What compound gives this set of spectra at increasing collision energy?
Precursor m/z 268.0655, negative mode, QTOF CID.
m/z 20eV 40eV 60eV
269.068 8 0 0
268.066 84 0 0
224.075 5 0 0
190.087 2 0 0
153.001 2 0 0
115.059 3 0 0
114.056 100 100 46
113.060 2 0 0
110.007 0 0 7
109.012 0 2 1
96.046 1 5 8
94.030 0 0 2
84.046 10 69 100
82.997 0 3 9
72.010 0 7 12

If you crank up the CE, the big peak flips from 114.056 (C5H8NO2-) to 84.046 (C4H6NO-).
1. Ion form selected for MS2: [M-H]-
2. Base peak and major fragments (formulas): 114.056 C5H8NO2-; 84.046 C4H6NO-; 72.010 C2H2NO2-
3. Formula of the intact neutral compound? C12H15NO4S
4. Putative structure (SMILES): O=C(O)CC(NC(=O)C1CCCO1)c1cccs1
